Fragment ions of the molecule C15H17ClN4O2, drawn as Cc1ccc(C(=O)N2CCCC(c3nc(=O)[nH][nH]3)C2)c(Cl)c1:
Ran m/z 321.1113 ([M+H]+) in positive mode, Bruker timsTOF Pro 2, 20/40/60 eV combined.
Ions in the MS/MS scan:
strong (>30%): 153.011 [C8H6ClO+] 125.015 [C7H6Cl+]
medium (5-30%): 321.113 [C15H18ClN4O2+] 89.039 [C7H5+]
weak (<5%): 98.999 90.047 [C7H6+]
